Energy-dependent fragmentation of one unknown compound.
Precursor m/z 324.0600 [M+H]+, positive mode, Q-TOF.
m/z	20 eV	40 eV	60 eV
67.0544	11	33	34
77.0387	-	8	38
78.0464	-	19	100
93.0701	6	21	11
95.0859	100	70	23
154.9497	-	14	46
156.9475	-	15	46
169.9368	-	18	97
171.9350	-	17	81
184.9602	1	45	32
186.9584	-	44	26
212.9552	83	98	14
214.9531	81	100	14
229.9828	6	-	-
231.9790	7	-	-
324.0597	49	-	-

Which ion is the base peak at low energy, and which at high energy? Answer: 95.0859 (C7H11+) and 78.0464 (C6H6+), respectively.
Formula	C15H18BrNO2
Smiles	COc1ccc(Br)c(C(=O)NC(C2CC2)C2CC2)c1
Name	2-bromo-N-(dicyclopropylmethyl)-5-methoxybenzamide
